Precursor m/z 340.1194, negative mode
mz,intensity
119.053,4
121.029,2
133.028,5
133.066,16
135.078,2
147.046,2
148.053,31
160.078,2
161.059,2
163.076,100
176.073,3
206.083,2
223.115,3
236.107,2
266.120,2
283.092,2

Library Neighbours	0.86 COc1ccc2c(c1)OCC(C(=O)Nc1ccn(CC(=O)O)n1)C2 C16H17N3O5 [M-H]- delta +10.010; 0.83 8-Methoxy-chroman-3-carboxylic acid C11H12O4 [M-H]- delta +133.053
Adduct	[M-H]-
Candidate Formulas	C19H19NO5 (+1.0 ppm), C16H20FNO6 (-2.3 ppm), C12H16FN7O4 (+5.6 ppm), C17H18F3NO3 (+8.2 ppm), C15H20F5NS (+8.8 ppm); 61 CHNOPSFCl formulas within 10 ppm
Formula	C19H19NO5
Groups	carboxylic acid; amide; methoxy; benzene ring
Smiles	COc1ccc2c(c1)OCC(C(=O)NCc1cccc(C(=O)O)c1)C2
Instrument	Bruker timsTOF Pro 2
Collision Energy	40 eV
Ccs	194.3
